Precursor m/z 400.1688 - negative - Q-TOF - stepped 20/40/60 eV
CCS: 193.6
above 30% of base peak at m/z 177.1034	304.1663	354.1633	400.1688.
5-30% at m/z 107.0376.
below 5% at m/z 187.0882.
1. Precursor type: [M+HCOO]-
2. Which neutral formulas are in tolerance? C17H23F2N3O3 (-0.4 ppm), C21H26NO2P (+1.4 ppm), C15H28F2NO4P (-5.1 ppm), C10H26N7O5P (-7.6 ppm), C25H22FN (-8.5 ppm); 47 CHNOPSFCl formulas within 10 ppm
3. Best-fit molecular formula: C17H23F2N3O3
4. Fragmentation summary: 354.1633 C17H22F2N3O3-, 304.1663 C16H22N3O3-, 177.1034 C10H13N2O-, 107.0376 C6H5NO-
5. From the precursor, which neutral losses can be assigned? CH2O2 (formic acid from the adduct) to 354.1633
6. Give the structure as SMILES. O=C(NC1CCOCC1)NC1CCN(c2ccccc2OC(F)F)C1
